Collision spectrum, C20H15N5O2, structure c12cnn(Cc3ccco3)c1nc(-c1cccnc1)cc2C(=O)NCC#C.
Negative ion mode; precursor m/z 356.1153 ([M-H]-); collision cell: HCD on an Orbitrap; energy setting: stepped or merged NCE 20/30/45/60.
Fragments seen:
356.1151 999 C20H14N5O2-
195.0674 116 C11H7N4-
193.0516 81 C11H5N4-
167.0485 62 C10H5N3-
194.0596 61 C11H6N4-
219.0673 51 C13H7N4-
276.0895 49 C15H10N5O-
41.9981 47 CNO-
192.0564 37 C12H6N3-
275.0851 34
275.0943 34 C16H11N4O-
220.0877 29
168.0558 27 C10H6N3-
329.1044 25
247.0627 22 C14H7N4O-
165.0451 21
197.0467 21 C10H5N4O-
